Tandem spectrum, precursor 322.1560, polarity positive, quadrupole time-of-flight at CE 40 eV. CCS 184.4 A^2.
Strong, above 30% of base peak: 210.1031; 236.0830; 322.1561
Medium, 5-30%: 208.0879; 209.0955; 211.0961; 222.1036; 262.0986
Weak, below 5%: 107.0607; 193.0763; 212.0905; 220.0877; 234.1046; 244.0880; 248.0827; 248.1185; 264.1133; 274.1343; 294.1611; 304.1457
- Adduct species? [M+H]+
- Neutral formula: C19H19N3O2
- Enter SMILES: O=C(Nc1ccc2[nH]c(-c3ccccc3)nc2c1)C1CCCOC1
